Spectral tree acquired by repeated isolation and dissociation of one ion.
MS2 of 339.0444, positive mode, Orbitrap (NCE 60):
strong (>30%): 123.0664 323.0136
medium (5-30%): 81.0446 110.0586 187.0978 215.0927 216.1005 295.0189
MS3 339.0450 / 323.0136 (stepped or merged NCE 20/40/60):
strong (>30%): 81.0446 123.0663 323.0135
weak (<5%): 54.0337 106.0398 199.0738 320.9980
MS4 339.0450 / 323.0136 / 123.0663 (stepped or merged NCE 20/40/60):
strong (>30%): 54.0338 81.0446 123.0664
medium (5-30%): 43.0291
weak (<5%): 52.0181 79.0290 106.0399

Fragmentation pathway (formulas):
C13H16BrN4O2+, minus CH4 gives C12H12BrN4O2+, minus C7H5BrO2 gives C5H7N4+
1. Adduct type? [M+H]+
2. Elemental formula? C13H15BrN4O2
3. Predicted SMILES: n1c(N)ncc(Cc2cc(Br)c(OC)c(OC)c2)c1N
